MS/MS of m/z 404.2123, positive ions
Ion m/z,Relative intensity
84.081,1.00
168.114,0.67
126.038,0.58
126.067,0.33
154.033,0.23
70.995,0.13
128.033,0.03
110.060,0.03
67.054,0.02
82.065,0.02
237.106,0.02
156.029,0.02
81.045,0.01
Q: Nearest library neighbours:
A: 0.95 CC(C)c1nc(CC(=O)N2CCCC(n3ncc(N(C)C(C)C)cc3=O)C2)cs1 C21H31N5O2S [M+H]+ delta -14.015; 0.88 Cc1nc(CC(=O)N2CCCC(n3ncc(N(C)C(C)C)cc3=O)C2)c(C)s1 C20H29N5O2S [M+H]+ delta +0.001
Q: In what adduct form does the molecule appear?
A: [M+H]+
Q: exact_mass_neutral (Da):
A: 403.2042
Q: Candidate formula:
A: C20H29N5O2S
Q: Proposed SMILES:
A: CCc1nc(CC(=O)N2CCCC(n3ncc(N(C)C(C)C)cc3=O)C2)cs1
Q: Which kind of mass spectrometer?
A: Bruker timsTOF Pro 2
Q: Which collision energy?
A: 60 eV
Q: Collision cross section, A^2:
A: 199.1
